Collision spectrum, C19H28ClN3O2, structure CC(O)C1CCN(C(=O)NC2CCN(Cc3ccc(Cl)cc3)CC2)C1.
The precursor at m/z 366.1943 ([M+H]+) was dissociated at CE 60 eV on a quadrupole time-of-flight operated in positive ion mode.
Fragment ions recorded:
Peak m/z  abundance  Ion
89.040  5.7  C7H5+
98.097  5.3  C6H12N+
99.000  3.1
125.016  100.0  C7H6Cl+
